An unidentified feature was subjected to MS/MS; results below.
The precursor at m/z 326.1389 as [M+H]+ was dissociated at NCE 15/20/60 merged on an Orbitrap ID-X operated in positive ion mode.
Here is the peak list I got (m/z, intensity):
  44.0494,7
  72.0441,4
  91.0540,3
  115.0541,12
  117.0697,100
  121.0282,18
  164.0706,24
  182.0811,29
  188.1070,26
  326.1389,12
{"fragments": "188.1070 C12H14NO+, 182.0811 C9H12NO3+, 117.0697 C9H9+", "formula": "C19H19NO4", "groups": "carboxylic acid, amide, benzene ring", "smiles": "O=C(O)c1ccc(OCCNC(=O)C2CCc3ccccc32)cc1"}
